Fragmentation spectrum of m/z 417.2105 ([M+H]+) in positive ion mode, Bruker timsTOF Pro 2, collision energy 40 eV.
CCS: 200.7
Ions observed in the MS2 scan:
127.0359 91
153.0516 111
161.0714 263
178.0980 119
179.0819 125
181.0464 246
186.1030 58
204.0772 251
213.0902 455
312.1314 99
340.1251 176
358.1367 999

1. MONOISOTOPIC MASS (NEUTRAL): 416.2024
2. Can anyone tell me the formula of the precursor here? C22H27F2N4O2+
3. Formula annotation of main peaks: 358.1367 C19H18F2N3O2+, 340.1251 C19H16F2N3O+, 312.1314 C18H16F2N3+, 204.0772 C10H10N3O2+, 181.0464 C10H7F2O+, 178.0980 C9H12N3O+, 161.0714 C9H9N2O+, 153.0516 C9H7F2+
4. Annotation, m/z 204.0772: C10H10N3O2+
5. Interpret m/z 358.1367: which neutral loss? C3H9N
6. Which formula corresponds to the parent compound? C22H26F2N4O2
7. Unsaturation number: 11
8. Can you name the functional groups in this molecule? amide, benzene ring, pyrazole, aryl fluoride
9. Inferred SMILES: c1(C(=O)NC(C)C)cnn2c1CC(CNC(=O)C1CC1c1c(F)cccc1F)CC2
